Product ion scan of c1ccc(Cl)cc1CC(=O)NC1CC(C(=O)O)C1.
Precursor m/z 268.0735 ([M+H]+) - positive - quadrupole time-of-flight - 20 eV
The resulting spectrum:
98.0608|100.0
99.0450|4.1
116.0705|4.2
125.0154|27.0
250.0638|37.2
